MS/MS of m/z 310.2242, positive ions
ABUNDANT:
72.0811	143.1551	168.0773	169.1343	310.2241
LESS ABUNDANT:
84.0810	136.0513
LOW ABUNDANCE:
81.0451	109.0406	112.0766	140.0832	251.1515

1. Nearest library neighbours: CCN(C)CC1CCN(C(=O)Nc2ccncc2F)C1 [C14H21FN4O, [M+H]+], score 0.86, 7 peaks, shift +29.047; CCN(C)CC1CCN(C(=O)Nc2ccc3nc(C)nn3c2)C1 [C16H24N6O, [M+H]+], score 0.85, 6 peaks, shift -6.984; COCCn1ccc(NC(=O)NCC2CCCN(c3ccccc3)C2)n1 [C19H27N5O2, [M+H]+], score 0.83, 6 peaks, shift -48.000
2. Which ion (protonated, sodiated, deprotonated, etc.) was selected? [M+H]+
3. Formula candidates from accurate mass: C15H27N5O2 (+1.5 ppm), C12H28FN5O3 (-2.2 ppm), C12H31N5O2S (-9.5 ppm); 8 CHNOPSFCl formulas within 10 ppm
4. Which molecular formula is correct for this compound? C15H27N5O2
5. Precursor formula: C15H28N5O2+
6. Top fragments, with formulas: 169.1343 C9H17N2O+, 168.0773 C7H10N3O2+, 143.1551 C8H19N2+, 136.0513 C6H6N3O+, 72.0811 C4H10N+
7. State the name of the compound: 3-{[ethyl(methyl)amino]methyl}-N-[1-(2-methoxyethyl)-1H-pyrazol-4-yl]pyrrolidine-1-carboxamide
8. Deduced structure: CCN(C)CC1CCN(C(=O)Nc2cnn(CCOC)c2)C1
9. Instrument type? Bruker timsTOF Pro 2
10. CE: 20/40/60 eV combined
11. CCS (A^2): 175.9
